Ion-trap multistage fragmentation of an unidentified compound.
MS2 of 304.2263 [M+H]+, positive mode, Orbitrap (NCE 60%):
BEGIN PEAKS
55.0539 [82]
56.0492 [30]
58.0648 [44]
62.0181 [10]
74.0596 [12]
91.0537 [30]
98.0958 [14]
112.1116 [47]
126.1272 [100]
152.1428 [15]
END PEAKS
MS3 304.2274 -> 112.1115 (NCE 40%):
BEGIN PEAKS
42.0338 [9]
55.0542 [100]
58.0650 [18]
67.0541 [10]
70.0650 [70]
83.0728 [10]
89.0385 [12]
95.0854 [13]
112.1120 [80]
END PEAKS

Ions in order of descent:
C19H30NO2+ -(C12H16O2)-> C7H14N+
1. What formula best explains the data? C19H29NO2
2. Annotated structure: C=CCc1ccccc1OCC(O)CN1C(C)CCCC1C
